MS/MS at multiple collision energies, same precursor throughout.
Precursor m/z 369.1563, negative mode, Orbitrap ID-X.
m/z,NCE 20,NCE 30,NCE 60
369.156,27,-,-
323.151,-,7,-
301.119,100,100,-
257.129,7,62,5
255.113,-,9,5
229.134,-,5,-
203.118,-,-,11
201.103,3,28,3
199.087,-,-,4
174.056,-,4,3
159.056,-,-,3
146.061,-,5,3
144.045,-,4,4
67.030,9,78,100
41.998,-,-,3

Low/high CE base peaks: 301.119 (C16H17N2O4-) / 67.030 (C3H3N2-).
Q: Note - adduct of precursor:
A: [M-H]-
Q: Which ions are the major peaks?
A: 301.119 C16H17N2O4-; 257.129 C15H17N2O2-; 203.118 C12H15N2O-; 201.103 C12H13N2O-; 67.030 C3H3N2-
Q: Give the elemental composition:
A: C19H22N4O4
Q: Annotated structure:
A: O=C(CCn1ccnc1)Nc1cccc(C(=O)N2CCCCC2C(=O)O)c1
